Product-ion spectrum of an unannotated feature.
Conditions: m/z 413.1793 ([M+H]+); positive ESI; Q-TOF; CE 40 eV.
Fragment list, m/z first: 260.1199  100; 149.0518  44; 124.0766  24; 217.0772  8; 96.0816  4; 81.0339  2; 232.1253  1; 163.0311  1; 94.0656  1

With [M+H]+ as the ion type, we get M = 413.1793 - 1.0073 = 412.1720.
formula_candidates=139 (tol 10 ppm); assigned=C22H22F2N4O2; error=+2.3 ppm; rdbe=13
Going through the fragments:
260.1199 C14H15FN3O+, loss of C8H8FNO
217.0772 C12H10FN2O+, loss of C10H13FN2O
96.0816 C6H10N+, loss of C16H13F2N3O2
The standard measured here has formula C22H22F2N4O2 and structure n1c(-c2ccc(F)cc2)noc1C1CCCN(CCC(=O)Nc2cccc(F)c2)C1.
